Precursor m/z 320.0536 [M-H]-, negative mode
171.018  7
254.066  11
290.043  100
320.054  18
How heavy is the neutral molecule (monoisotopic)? 321.0604. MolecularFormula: C11H11ClF3N5O. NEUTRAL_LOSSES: CH2O (formaldehyde) to 290.043. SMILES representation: Cn1cnnc1C(CO)Nc1ncc(C(F)(F)F)cc1Cl. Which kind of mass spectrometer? Bruker timsTOF Pro 2. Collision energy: 20 eV. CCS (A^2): 163.7.
